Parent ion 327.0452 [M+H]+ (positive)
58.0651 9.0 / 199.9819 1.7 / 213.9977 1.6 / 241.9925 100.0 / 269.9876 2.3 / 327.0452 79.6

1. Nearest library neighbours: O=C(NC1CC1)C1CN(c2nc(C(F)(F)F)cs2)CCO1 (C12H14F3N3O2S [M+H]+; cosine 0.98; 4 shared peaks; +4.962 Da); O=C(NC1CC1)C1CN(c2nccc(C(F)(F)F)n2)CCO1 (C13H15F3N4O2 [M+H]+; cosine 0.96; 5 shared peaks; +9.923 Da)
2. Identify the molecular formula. C12H15BrN4O2
3. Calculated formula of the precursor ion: C12H16BrN4O2+
4. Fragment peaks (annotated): 241.9925 C8H9BrN3O+, 58.0651 C3H8N+
5. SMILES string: C1CN(c2ncc(Br)cn2)CC(C(=O)NC2CC2)O1
6. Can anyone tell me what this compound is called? 4-(5-bromopyrimidin-2-yl)-N-cyclopropylmorpholine-2-carboxamide
7. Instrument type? Orbitrap ID-X
8. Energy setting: NCE 20%
